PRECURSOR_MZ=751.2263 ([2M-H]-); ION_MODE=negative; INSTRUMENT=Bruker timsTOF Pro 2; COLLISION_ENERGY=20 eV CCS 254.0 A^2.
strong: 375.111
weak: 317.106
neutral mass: 376.1172
formula: C20H16N4O4
fragments: 317.106 C18H13N4O2-
smiles: Cn1nnc2cc(C(=O)Nc3ccc(OCC(=O)O)c4ccccc34)ccc21
